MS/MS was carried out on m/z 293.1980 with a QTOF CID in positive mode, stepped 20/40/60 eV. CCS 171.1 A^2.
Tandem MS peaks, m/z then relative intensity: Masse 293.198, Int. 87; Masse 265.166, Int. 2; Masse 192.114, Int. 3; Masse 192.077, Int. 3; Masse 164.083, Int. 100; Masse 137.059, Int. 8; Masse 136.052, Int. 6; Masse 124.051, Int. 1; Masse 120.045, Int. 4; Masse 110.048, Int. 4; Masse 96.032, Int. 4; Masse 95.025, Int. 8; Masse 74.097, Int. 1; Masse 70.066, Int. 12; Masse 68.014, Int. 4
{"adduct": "[M+H]+", "formula": "C15H24N4O2", "smiles": "CCOc1cc(N2CCCC2C(=O)N(CC)CC)ncn1"}
